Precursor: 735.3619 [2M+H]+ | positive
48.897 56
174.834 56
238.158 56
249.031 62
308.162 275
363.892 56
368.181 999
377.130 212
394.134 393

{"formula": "C22H25NO4", "precursor_ion": "C44H51N2O8+", "fragments": "308.162 C20H22NO2+, 238.158 C17H20N+", "smiles": "COC(=O)C1(NC(=O)c2ccc(COc3ccccc3)cc2)CCCCC1", "name": "methyl 1-[4-(phenoxymethyl)benzamido]cyclohexane-1-carboxylate", "instrument": "Bruker timsTOF Pro 2", "collision_energy": "20 eV"}
